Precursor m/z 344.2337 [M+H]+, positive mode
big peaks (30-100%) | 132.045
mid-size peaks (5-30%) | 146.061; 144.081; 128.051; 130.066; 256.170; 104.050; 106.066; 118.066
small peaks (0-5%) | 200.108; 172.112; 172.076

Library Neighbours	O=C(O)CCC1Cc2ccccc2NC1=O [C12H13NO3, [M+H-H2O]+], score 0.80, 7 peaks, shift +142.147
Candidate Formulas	C20H29N3O2 (+1.3 ppm), C15H30ClN7 (+3.8 ppm), C16H25N9 (+9.1 ppm), C17H30F5N (-10.0 ppm); 21 CHNOPSFCl formulas within 10 ppm
Formula	C20H29N3O2
Fragments	256.170 C17H22NO+; 146.061 C9H8NO+; 144.081 C10H10N+; 132.045 C8H6NO+; 130.066 C9H8N+; 128.051 C9H6N+; 106.066 C7H8N+; 104.050 C7H6N+
Smiles	c1cccc2c1N(C(=O)C1CCN(C(=O)N(C)C)CC1)CCCCC2
Name	4-(1,2,3,4,5,6-hexahydro-1-benzazocine-1-carbonyl)-N,N-dimethylpiperidine-1-carboxamide
Instrument	Bruker timsTOF Pro 2
Collision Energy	60 eV
Ccs	183.3
